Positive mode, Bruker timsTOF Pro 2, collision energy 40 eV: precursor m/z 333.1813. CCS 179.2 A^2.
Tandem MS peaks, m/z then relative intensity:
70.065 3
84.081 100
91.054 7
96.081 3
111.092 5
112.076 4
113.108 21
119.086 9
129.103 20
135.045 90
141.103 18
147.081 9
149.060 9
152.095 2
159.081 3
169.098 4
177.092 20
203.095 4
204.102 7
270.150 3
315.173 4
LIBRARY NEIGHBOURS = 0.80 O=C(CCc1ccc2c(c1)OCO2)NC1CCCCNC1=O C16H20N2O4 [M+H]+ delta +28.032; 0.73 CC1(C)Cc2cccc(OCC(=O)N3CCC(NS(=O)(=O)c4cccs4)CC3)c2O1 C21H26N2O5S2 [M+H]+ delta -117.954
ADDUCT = [M+H]+
CANDIDATE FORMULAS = C10H26ClFN6O3 (+0.4 ppm), C18H24N2O4 (+1.3 ppm), C12H25N6O3P (+4.4 ppm), C18H24F4O (-6.9 ppm); 36 CHNOPSFCl formulas within 10 ppm
FORMULA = C18H24N2O4
FRAGMENTS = 177.092 C11H13O2+; 135.045 C8H7O2+; 129.103 C6H13N2O+; 113.108 C6H13N2+; 84.081 C5H10N+
DIAGNOSTIC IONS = 91.054 = benzyl/tropylium
GROUPS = amide; lactam; benzene ring
SMILES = CC1(C)Cc2cccc(OCC(=O)NC3CCCCNC3=O)c2O1
